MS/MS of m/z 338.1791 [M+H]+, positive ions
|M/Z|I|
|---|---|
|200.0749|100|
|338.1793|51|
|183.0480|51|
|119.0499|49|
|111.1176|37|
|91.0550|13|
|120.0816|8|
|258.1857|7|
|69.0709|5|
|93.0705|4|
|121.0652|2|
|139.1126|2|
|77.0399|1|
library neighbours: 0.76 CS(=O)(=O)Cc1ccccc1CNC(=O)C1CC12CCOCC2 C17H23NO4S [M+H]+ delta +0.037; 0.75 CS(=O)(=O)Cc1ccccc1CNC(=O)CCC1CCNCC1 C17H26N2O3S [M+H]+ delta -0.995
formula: C18H27NO3S
smiles: c1ccc(CS(C)(=O)=O)c(CNC(=O)C2CCC(CC)CC2)c1
instrument: Bruker timsTOF Pro 2
collision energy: 20/40/60 eV combined
ccs: 183.2
